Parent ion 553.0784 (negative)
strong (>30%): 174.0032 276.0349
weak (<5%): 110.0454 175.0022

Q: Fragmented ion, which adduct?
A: [2M-H]-
Q: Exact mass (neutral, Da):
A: 277.0420
Q: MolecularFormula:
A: C10H12FNO5S
Q: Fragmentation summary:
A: 276.0349 C10H11FNO5S-, 174.0032 C6H5FNO2S-
Q: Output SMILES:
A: CC(O)(CNS(=O)(=O)c1ccc(F)cc1)C(=O)O
Q: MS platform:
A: Bruker timsTOF Pro 2
Q: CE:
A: stepped 20/40/60 eV
Q: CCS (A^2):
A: 208.8
